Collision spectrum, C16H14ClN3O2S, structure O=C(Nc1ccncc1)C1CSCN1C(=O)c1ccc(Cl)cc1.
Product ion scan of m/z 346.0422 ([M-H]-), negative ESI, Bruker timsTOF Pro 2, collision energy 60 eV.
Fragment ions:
moz <- c(84.975, 93.046, 111.001, 150.011, 153.013, 170.969, 180.023)
intensity <- c(80, 100, 20, 11, 3, 4, 10)
ion <- c("C3HOS-", "C5H5N2-", "C6H4Cl-", "C8H5ClN-", NA, NA, "C9H7ClNO-")
